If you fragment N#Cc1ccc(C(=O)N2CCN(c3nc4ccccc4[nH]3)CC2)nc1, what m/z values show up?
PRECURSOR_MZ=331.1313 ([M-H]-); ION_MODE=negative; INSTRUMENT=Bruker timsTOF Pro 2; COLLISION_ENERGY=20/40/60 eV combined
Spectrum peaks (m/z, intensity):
strong (>30%): 158.0728 [C9H8N3-] 331.1318 [C18H15N6O-]
medium (5-30%): 117.0464 [C7H5N2-] 132.0574 [C7H6N3-] 146.0356 [C7H4N3O-] 184.0878 [C11H10N3-]
weak (<5%): 142.0426 [C8H4N3-] 156.0565 [C9H6N3-]
CCS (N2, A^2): 179.9
